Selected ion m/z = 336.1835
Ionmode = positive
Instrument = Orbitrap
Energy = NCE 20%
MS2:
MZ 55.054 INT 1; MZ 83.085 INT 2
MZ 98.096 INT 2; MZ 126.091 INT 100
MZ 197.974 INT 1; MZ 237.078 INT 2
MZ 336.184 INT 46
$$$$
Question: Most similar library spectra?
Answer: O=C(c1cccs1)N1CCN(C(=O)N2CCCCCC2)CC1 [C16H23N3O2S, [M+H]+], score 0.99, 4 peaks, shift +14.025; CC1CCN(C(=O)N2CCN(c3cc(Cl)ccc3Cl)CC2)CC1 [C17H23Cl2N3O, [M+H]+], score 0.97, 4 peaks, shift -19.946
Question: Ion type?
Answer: [M+H]+
Question: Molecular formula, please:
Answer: C18H26ClN3O
Question: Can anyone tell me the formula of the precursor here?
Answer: C18H27ClN3O+
Question: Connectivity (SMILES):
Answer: Cc1ccc(N2CCN(C(=O)N3CCCCCC3)CC2)cc1Cl
